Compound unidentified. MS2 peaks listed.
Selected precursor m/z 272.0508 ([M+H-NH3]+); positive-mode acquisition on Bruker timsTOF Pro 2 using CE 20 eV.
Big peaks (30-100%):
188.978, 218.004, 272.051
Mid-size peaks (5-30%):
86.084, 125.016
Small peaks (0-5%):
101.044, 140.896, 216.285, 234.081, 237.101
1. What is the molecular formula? C12H17ClN2O2S
2. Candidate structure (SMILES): Cc1cc(Cl)ccc1S(=O)(=O)N1CCCC(N)C1
